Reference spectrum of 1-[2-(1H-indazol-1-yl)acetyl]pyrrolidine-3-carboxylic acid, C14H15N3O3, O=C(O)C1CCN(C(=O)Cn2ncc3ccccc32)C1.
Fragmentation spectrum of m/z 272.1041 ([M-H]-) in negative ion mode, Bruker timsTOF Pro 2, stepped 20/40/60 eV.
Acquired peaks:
77.0401 3
102.0348 13 C7H4N-
114.0561 100 C5H8NO2-
117.0458 8 C7H5N2-
129.0459 3 C8H5N2-
131.0616 76 C8H7N2-
228.1142 94 C13H14N3O-
242.0939 2 C13H12N3O2-
272.1043 95 C14H14N3O3-
